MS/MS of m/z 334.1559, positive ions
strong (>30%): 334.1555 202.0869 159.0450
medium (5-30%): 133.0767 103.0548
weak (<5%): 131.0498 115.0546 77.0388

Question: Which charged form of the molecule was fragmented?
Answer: [M+H]+
Question: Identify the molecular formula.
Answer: C20H19N3O2
Question: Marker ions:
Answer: 77.0388 = phenyl
Question: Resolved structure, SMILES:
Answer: Cc1c(C(=O)NCCn2c(C)nc3ccccc32)oc2ccccc12
Question: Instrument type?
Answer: Bruker timsTOF Pro 2
Question: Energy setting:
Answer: 20/40/60 eV combined
Question: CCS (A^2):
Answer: 176.3
